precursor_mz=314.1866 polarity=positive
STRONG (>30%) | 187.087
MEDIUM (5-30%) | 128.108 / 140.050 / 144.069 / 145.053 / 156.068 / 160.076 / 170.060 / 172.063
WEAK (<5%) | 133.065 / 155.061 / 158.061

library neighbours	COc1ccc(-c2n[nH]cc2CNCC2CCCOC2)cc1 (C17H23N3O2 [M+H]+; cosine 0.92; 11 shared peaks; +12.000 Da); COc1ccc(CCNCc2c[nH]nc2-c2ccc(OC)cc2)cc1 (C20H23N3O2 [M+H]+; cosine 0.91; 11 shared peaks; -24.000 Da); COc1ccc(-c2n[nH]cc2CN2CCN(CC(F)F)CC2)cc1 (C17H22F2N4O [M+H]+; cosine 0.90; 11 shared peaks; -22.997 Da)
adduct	[M+H]+
formula	C18H23N3O2
fragments	187.087 C11H11N2O+; 172.063 C10H8N2O+; 170.060 C11H8NO+; 156.068 C10H8N2+; 155.061 C10H7N2+; 144.069 C9H8N2+; 140.050 C10H6N+; 128.108 C7H14NO+
rdbe	9
groups	methoxy, tertiary amine, benzene ring, morpholine, pyrazole
smiles	COc1ccc(-c2n[nH]cc2CN2CCOC(C3CC3)C2)cc1
instrument	Bruker timsTOF Pro 2
collision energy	40 eV
ccs	171.7
